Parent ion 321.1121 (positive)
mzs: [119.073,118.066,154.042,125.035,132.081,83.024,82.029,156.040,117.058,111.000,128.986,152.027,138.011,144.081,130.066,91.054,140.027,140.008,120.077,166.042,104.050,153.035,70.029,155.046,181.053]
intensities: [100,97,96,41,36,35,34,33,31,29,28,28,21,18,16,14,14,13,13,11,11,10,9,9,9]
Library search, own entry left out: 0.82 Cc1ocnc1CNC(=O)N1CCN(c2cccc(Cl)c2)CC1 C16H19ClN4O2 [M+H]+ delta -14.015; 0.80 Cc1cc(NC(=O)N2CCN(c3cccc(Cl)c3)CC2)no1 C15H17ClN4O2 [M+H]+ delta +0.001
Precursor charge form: [M+H]+
Neutral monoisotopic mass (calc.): 320.1040
Formula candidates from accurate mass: C15H17ClN4O2 (+2.6 ppm), C13H13FN6O3 (+4.7 ppm), C18H15F3O2 (+7.5 ppm); 70 CHNOPSFCl formulas within 10 ppm
Which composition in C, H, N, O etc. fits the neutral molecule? C15H17ClN4O2
Which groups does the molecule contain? amide; aniline nitrogen; benzene ring; piperazine; aryl chloride
Structure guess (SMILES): Cc1nnc(CC(=O)N2CCN(c3cccc(Cl)c3)CC2)o1
Instrument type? Bruker timsTOF Pro 2
Energy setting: 60 eV
Collision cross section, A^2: 169.6
